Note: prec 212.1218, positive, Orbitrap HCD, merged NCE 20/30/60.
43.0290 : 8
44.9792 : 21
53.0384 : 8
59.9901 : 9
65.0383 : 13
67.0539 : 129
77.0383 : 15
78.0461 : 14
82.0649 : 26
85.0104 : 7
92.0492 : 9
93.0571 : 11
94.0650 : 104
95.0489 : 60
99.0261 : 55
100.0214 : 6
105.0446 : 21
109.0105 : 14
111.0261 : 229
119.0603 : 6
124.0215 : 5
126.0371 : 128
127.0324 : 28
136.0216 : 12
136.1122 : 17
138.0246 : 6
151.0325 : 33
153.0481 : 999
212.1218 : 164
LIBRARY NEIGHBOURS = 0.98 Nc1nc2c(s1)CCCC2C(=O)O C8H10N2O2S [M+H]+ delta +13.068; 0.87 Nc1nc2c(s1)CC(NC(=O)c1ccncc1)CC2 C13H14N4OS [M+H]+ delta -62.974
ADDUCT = [M+H]+
FORMULA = C10H17N3S
FRAGMENTS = 153.0481 C7H9N2S+, 151.0325 C7H7N2S+, 126.0371 C6H8NS+, 67.0539 C5H7+
SMILES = c12nc(N)sc1CC(NCCC)CC2
NAME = pramipexole
